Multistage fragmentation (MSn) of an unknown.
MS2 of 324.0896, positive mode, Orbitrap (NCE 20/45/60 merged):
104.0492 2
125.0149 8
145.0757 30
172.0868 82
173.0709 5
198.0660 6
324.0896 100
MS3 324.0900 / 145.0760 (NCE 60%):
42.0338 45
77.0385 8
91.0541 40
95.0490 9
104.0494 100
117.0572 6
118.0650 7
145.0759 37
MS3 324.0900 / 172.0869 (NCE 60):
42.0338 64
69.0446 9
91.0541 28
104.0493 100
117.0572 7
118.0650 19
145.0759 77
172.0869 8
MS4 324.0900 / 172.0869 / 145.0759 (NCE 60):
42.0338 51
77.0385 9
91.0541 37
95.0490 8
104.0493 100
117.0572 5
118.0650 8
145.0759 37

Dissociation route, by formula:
C18H15ClN3O+, minus C8H5ClO gives C10H10N3+, minus CHN gives C9H9N2+
What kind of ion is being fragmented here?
[M+H]+
Proposed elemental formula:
C18H14ClN3O
Structure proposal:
O=C(Cc1ccc(Cl)cc1)Nc1cnc(-c2ccccc2)nc1
